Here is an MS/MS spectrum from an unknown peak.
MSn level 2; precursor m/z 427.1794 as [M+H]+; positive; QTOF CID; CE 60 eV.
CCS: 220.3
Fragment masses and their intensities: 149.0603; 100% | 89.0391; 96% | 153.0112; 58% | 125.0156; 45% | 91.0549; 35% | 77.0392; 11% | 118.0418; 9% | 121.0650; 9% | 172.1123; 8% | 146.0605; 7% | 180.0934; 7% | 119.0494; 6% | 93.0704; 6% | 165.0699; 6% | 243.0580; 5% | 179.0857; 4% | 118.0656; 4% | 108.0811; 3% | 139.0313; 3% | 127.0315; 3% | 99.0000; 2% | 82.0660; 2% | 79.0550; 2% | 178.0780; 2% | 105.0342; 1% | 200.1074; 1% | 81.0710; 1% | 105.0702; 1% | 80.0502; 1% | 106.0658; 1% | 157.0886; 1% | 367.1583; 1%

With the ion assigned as [M+H]+, the free molecule has mass 427.1794 - 1.0073 = 426.1721.
Accurate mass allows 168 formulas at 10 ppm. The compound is C24H27ClN2O3 (+2.6 ppm, 12 rings plus double bonds).
Working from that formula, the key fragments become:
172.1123 C12H14N+, loss of C12H14ClNO3
153.0112 C8H6ClO+, loss of C16H22N2O2
149.0603 C9H9O2+, loss of C15H19ClN2O
146.0605 C9H8NO+, loss of C15H20ClNO2
125.0156 C7H6Cl+, loss of C17H22N2O3; chlorobenzyl
121.0650 C8H9O+, loss of C16H19ClN2O2
91.0549 C7H7+, loss of C17H21ClN2O3; benzyl/tropylium
89.0391 C7H5+, loss of C17H23ClN2O3
77.0392 C6H5+, loss of C18H23ClN2O3; phenyl
The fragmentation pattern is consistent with COCc1ccc(C(=O)N2CCC3(CC(NC(=O)c4ccc(C)c(Cl)c4)C3)C2)cc1, formula C24H27ClN2O3.
